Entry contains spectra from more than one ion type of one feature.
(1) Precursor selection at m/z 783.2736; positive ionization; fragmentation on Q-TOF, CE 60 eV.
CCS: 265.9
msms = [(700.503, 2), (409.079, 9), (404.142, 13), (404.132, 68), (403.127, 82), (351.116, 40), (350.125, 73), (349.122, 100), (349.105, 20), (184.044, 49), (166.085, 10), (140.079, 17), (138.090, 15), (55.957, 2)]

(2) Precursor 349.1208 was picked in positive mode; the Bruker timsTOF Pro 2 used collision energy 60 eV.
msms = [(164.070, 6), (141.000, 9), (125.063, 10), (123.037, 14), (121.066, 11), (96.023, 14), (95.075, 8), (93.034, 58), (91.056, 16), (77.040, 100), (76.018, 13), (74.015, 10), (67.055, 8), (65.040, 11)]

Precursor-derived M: 380.1422 from 783.2736 as [2M+Na]+; 380.1397 from 349.1208 as [M+H-CH3OH]+.
Question: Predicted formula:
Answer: C18H24N2O5S
Question: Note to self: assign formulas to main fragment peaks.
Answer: from the [M+H-CH3OH]+ precursor, 121.066 C8H9O+, 93.034 C6H5O+, 91.056 C7H7+, 77.040 C6H5+, 65.040 C5H5+
Question: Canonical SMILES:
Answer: COC(=O)C1C2CCC(C2)C1NC(=O)C(C)NS(=O)(=O)c1ccccc1
